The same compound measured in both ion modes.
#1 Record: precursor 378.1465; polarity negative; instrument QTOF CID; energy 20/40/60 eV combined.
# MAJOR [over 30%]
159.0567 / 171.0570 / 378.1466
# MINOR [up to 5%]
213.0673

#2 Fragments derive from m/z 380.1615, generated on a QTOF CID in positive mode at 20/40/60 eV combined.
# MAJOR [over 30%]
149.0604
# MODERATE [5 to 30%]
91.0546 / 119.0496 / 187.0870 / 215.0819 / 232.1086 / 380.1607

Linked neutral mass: 379.1538 from 378.1465 as [M-H]-, 379.1542 from 380.1615 as [M+H]+
{"formula": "C21H21N3O4", "fragments": "from the [M+H]+ precursor, 232.1086 C12H14N3O2+; 215.0819 C12H11N2O2+; 149.0604 C9H9O2+; 119.0496 C8H7O+; 91.0546 C7H7+", "smiles": "CC(NC(=O)CCCc1nc2ccccc2c(=O)[nH]1)c1ccc2c(c1)OCO2", "name": "N-[1-(1,3-dioxaindan-5-yl)ethyl]-4-(4-oxo-3,4-dihydroquinazolin-2-yl)butanamide"}
